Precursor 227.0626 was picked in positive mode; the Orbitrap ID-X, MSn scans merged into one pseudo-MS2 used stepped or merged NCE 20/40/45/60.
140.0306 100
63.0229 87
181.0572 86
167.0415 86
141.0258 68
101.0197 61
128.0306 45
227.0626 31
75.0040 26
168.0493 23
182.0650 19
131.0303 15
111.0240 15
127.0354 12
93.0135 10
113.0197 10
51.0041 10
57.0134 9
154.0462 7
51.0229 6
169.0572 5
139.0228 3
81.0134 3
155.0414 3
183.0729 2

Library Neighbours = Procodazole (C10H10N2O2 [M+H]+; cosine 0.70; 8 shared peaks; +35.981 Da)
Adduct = [M+H]+
Formula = C10H8F2N2O2
Fragments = 181.0572 C9H7F2N2+, 168.0493 C8H6F2N2+, 167.0415 C8H5F2N2+
Smiles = c1c(F)c(F)cc2c1nc(C)n2CC(=O)O
